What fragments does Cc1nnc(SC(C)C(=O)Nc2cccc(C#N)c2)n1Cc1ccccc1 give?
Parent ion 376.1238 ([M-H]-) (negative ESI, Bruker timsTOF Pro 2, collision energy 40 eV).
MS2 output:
mz,intensity
204.0606,100
113.0054,49
172.0881,25
117.0459,16
171.0561,9
203.0284,8
170.0488,5
169.0414,4
134.0056,3
188.0036,3
160.0221,3
CCS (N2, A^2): 189.5
